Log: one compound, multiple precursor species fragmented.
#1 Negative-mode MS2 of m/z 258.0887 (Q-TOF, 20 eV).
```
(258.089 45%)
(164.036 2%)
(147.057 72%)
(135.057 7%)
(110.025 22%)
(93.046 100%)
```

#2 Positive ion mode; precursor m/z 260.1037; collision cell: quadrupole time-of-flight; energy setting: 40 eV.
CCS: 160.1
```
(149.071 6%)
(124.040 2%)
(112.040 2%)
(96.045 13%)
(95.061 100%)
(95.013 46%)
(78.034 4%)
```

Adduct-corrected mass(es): 259.0960 from 258.0887 as [M-H]-, 259.0964 from 260.1037 as [M+H]+.
Formula:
C13H13N3O3
Assign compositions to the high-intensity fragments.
from the [M+H]+ precursor, 149.071 C8H9N2O+; 96.045 C5H6NO+; 95.061 C5H7N2+; 95.013 C5H3O2+; 78.034 C5H4N+
Assigned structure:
O=C(CCNC(=O)c1ccoc1)Nc1ccncc1
